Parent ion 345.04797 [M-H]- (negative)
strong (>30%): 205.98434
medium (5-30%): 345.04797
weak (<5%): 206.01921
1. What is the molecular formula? C15H14N4O2S2
2. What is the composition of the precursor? C15H13N4O2S2-
3. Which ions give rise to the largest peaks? 205.98434 C8H4N3S2-
4. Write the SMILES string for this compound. C=CC1OCCC1NC(=O)Nc1nc2ccc3scnc3c2s1
5. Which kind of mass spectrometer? Orbitrap ID-X
6. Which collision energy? 20% (normalized)
